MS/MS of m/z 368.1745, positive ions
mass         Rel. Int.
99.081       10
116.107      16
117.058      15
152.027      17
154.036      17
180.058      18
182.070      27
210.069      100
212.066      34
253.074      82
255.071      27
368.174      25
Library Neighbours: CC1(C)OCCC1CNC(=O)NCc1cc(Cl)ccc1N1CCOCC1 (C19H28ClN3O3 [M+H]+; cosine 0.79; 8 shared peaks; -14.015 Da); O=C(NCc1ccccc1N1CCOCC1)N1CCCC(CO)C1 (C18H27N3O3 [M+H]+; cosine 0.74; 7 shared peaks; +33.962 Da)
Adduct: [M+H]+
Formula: C18H26ClN3O3
Smiles: CCOC1(C)CC1NC(=O)NCc1cc(Cl)ccc1N1CCOCC1
Instrument: Bruker timsTOF Pro 2
Collision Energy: stepped 20/40/60 eV
Ccs: 185.7
